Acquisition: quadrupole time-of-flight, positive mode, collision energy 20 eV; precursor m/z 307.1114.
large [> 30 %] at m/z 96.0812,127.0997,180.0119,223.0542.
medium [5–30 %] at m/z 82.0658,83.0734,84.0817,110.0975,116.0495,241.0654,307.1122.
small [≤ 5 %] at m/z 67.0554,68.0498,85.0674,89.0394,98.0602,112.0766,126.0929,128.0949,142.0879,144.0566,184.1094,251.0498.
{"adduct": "[M+H]+", "formula": "C15H18N2O3S", "groups": "nitrile; sulfonamide; benzene ring", "smiles": "Cc1cc(S(=O)(=O)N2CCOCC3(CC3)C2)ccc1C#N"}
